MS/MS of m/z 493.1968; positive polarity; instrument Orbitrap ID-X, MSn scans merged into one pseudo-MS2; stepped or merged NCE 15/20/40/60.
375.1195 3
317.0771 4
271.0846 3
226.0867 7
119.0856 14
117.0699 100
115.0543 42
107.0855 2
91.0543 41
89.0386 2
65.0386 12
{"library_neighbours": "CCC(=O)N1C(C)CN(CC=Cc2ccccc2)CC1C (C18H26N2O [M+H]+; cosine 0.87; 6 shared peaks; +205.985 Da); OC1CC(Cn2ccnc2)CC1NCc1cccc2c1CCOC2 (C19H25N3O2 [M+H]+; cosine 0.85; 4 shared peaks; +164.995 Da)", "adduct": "[M+H]+", "neutral_mass": "492.1897", "candidate_formulas": "C27H28N2O7 (-0.3 ppm), C23H32F3O6P (+1.3 ppm), C20H39ClFO6PS (+3.6 ppm); 164 CHNOPSFCl formulas within 5 ppm", "formula": "C27H28N2O7", "fragments": "317.0771 C15H13N2O6+; 226.0867 C14H12NO2+; 119.0856 C9H11+; 117.0699 C9H9+; 115.0543 C9H7+; 91.0543 C7H7+; 65.0386 C5H5+", "rdbe": "15"}
